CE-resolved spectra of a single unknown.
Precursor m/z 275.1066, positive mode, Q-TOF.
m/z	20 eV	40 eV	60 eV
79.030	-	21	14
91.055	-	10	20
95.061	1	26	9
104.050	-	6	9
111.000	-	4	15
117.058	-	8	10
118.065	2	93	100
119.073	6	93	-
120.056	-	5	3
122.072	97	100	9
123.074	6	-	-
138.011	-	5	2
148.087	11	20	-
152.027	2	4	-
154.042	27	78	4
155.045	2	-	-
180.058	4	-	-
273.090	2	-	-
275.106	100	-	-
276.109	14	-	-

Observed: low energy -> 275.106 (C14H16ClN4+) base peak; high energy -> 118.065 (C8H8N+) base peak.
How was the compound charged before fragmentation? [M+H]+
Molecular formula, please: C14H15ClN4
Proposed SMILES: Clc1cccc(N2CCN(c3cnccn3)CC2)c1
